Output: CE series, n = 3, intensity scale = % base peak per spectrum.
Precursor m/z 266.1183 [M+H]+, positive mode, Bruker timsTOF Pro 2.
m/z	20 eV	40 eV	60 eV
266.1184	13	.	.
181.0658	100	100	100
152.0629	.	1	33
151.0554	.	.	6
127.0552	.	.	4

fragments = 181.0658 C13H9O+; 152.0629 C12H8+
formula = C17H15NO2
smiles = C=CCNC(=O)C1c2ccccc2Oc2ccccc21
